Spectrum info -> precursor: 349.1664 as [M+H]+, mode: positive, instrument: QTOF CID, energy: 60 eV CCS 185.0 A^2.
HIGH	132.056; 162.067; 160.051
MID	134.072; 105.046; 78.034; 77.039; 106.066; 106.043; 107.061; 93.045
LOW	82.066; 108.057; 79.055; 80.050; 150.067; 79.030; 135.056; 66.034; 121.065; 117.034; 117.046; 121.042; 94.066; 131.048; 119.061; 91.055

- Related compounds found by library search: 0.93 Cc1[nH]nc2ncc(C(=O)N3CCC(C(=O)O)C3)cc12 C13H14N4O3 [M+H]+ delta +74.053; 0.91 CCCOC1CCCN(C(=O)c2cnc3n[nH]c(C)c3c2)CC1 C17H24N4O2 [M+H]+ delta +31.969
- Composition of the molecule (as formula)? C20H20N4O2
- Top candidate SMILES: c1nc2n[nH]c(C)c2cc1C(=O)N1CCC2(CCc3ccccc3O2)C1
